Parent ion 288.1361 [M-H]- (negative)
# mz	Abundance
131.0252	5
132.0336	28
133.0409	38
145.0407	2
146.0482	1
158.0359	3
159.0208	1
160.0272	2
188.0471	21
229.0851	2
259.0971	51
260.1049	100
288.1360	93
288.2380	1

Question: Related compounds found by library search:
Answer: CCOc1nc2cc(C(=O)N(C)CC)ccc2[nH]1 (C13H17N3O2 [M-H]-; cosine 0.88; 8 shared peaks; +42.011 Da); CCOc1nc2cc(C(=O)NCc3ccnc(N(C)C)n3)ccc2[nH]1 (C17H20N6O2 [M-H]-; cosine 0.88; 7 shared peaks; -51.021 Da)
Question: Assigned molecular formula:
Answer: C15H19N3O3
Question: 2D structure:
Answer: CCOc1nc2ccc(C(=O)NCC3CCCO3)cc2[nH]1
Question: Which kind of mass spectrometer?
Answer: Bruker timsTOF Pro 2
Question: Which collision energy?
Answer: 20/40/60 eV combined
Question: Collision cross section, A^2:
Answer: 177.0
